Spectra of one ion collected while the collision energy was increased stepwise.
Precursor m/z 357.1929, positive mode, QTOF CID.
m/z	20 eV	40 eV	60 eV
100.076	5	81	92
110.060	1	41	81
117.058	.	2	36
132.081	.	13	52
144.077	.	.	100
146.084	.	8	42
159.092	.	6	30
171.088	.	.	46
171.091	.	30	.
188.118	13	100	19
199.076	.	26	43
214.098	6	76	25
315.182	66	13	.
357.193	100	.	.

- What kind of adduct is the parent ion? [M+H]+
- So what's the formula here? C19H24N4O3
- What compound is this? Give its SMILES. CC(=O)N1CCCC(O)(C(=O)Nc2cnn(-c3ccc(C)cc3C)c2)C1
